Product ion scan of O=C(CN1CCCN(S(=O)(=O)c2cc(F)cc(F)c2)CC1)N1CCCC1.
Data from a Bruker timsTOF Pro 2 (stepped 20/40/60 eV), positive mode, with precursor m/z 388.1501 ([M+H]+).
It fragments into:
# mz,abundance,Ion
82.066,7,C5H8N+
83.074,2,C5H9N+
97.077,2,C5H9N2+
111.093,13,C6H11N2+
112.100,10,C6H12N2+
113.021,2,C6H3F2+
176.982,2,C6H3F2O2S+
234.040,2,C9H10F2NO2S+
246.040,8,C10H10F2NO2S+
289.083,100,C12H15F2N2O2S+
388.152,89,C17H24F2N3O3S+
